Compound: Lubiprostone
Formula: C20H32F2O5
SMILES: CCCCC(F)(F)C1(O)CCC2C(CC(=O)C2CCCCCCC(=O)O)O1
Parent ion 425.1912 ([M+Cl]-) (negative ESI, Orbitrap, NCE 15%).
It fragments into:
m/z 331.1901: 3 C20H27O4-; 351.1965: 7 C20H28FO4-; 371.2019: 31; 389.2127: 100 C20H31F2O5-; 425.1879: 2.
